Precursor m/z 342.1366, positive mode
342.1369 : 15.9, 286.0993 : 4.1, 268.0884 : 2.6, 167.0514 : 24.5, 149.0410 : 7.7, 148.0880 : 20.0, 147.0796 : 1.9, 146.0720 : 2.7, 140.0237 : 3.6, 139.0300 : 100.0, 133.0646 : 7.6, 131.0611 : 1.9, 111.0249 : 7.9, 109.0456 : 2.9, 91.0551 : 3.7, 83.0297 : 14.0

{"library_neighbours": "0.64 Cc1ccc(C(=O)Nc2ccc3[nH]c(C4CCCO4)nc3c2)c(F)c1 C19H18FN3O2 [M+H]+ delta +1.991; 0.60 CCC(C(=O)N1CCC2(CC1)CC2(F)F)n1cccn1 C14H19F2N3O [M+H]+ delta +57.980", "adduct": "[M+H]+", "formula": "C17H16FN5O2", "fragments": "167.0514 C9H8FO2+, 111.0249 C6H4FO+, 83.0297 C5H4F+", "smiles": "c1cc(C)c(-n2cnnn2)cc1NC(=O)c1cccc(F)c1OCC", "instrument": "Bruker timsTOF Pro 2", "collision_energy": "20/40/60 eV combined", "ccs": "188.0"}
